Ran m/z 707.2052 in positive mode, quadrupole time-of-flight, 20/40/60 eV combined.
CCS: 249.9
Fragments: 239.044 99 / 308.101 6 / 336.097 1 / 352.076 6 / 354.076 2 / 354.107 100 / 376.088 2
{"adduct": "[2M+H]+", "formula": "C16H14F3N3O3", "fragments": "354.107 C16H15F3N3O3+"}
